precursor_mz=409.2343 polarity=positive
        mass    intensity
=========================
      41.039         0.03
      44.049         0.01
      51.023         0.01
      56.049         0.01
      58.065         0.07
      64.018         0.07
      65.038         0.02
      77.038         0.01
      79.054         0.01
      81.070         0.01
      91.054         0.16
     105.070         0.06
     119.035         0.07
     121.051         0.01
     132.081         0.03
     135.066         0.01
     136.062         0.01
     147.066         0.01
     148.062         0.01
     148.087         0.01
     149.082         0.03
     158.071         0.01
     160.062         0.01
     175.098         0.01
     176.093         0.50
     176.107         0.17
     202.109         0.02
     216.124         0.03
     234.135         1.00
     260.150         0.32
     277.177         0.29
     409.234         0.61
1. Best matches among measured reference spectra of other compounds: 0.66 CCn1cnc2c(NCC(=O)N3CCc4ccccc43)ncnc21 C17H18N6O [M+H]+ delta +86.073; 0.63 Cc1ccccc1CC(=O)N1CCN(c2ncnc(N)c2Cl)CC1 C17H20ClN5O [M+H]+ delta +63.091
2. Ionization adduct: [M+H]+
3. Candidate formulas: C22H28N6O2 (-0.9 ppm), C24H31F3O2 (-1.4 ppm), C17H31F3N6S (-3.1 ppm); 40 CHNOPSFCl formulas within 5 ppm
4. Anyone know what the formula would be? C22H28N6O2
5. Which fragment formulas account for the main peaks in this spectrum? 277.177 C13H21N6O+, 260.150 C13H18N5O+, 234.135 C11H16N5O+, 176.107 C11H14NO+, 176.093 C8H10N5+, 119.035 C5H3N4+, 91.054 C7H7+, 64.018 C4H2N+
6. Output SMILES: CC1CN(c2ncnc3c2cnn3CCNC(=O)CCc2ccccc2)CC(C)O1
7. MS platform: Orbitrap ID-X, MSn scans merged into one pseudo-MS2
8. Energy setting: merged NCE 20/40/45/60
